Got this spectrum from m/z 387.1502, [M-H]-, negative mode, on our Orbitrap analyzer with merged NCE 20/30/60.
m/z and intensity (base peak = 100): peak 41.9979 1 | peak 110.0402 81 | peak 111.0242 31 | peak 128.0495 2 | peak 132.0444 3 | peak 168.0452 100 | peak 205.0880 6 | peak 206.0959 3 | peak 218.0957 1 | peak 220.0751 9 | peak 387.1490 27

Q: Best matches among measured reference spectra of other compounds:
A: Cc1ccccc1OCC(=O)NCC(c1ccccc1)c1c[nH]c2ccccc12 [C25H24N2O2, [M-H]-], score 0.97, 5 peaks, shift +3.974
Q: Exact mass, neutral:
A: 388.1587
Q: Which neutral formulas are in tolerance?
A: C24H21FN2O2 (-3.2 ppm), C16H23ClF2N6O (-3.9 ppm), C12H18F6N8 (+4.2 ppm), C25H25O2P (-4.5 ppm); 59 CHNOPSFCl formulas within 5 ppm
Q: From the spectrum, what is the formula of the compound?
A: C24H21FN2O2
Q: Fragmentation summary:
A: 205.0880 C15H11N-
Q: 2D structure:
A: c1ccc2[nH]cc(C(CNC(=O)COc3ccc(F)cc3)c3ccccc3)c2c1
